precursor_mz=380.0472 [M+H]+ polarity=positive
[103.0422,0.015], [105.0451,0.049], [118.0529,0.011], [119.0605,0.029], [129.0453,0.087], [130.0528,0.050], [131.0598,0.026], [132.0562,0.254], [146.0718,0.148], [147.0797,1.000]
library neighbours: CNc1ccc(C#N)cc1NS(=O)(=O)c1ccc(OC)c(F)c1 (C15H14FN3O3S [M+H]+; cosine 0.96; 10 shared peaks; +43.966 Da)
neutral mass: 379.0394
candidate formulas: C11H17ClF3N3O2S2 (-0.9 ppm), C16H14ClN3O4S (+1.5 ppm), C17H10ClN7S (-2.0 ppm), C16H15Cl2N5S (-6.9 ppm), C10H14Cl2F3N5O3 (-7.0 ppm); 168 CHNOPSFCl formulas within 10 ppm
formula: C16H14ClN3O4S
fragments: 146.0718 C8H8N3+; 132.0562 C7H6N3+; 130.0528 C8H6N2+; 129.0453 C8H5N2+
name: 4-chloro-3-{[5-cyano-2-(methylamino)phenyl]sulfamoyl}-5-methylbenzoic acid
smiles: CNc1ccc(C#N)cc1NS(=O)(=O)c1cc(C(=O)O)cc(C)c1Cl
instrument: Bruker timsTOF Pro 2
collision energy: stepped 20/40/60 eV
ccs: 184.2
